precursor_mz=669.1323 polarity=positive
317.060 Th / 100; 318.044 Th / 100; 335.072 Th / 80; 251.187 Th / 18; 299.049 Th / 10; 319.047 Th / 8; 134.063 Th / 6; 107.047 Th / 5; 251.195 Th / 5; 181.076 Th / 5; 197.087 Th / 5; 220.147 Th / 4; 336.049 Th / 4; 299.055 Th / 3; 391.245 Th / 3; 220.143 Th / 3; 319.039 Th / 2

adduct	[2M+H]+
neutral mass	334.0623
formula	C15H14N2O5S
fragments	318.044 C15H12NO5S+
groups	carboxylic acid; amide; sulfonamide; benzene ring
smiles	NC(=O)c1cccc(CNS(=O)(=O)c2ccc(C(=O)O)cc2)c1
instrument	Bruker timsTOF Pro 2
collision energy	20/40/60 eV combined
ccs	250.1
